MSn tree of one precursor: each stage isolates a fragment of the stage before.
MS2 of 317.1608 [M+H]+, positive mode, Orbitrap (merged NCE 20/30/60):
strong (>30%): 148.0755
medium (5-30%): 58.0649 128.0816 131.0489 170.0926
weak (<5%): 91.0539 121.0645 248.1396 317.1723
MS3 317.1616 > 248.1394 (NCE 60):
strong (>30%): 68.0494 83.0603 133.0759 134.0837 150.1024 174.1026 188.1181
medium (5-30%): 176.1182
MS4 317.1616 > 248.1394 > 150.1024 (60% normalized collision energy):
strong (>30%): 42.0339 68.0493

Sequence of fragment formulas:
C16H21N4O3+ -(C3H3NO)-> C13H18N3O2+ -(C5H6O2)-> C8H12N3+
{"formula": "C16H20N4O3", "smiles": "CC(=O)NC(C)(C)c1noc(C2NCCOc3ccccc32)n1"}
